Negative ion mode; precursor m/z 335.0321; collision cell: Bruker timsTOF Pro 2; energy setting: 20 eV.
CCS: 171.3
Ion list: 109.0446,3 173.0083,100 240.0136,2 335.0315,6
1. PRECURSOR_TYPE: [M-H]-
2. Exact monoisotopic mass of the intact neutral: 336.0392
3. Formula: C12H11F3N2O4S
4. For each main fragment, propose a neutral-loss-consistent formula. 173.0083 C7H6FO2S-
5. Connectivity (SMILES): c1cc(S(=O)(=O)Nc2c(OC(F)F)noc2C)cc(C)c1F
